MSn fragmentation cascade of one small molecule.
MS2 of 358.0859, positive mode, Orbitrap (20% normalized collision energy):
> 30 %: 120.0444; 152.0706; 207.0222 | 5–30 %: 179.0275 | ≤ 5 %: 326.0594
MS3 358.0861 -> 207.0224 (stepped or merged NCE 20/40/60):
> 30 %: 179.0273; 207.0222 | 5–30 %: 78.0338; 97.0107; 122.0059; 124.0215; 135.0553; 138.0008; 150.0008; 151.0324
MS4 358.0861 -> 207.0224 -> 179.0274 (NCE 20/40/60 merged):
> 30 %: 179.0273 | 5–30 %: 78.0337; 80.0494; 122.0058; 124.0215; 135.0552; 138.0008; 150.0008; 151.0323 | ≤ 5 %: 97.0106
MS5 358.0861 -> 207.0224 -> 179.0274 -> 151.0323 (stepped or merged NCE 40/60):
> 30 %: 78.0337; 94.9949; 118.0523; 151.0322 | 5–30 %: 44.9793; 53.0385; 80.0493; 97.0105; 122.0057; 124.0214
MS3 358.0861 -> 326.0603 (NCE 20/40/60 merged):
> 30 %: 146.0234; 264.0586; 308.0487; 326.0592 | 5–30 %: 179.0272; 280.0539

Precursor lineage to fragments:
C17H16N3O4S+ -(C8H9NO2)-> C9H7N2O2S+ -(CO)-> C8H7N2OS+ -(CO)-> C7H7N2S+
C17H16N3O4S+ -(CH4O)-> C16H12N3O3S+
{"adduct": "[M+H]+", "formula": "C17H15N3O4S", "smiles": "S(CC(=O)Nc1ccccc1C(=O)OC)c1[nH]c(=O)cc(C)c1C#N"}
